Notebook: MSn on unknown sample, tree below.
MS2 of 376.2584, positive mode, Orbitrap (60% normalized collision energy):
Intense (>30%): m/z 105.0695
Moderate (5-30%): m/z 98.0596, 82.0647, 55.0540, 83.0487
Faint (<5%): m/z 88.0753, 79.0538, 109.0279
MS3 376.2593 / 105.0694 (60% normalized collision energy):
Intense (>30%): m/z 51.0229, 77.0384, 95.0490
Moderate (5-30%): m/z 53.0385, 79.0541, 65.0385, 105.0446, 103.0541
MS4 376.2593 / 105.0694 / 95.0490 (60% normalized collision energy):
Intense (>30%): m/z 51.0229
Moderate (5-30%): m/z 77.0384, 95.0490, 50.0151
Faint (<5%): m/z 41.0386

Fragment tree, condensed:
C21H34N3O3+, minus C13H25N3O3 gives C8H9+
{"adduct": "[M+H]+", "formula": "C21H33N3O3", "smiles": "CCOC1CC(CNC(=O)N(C)Cc2cccc(C)c2)(N2CCOCC2)C1"}
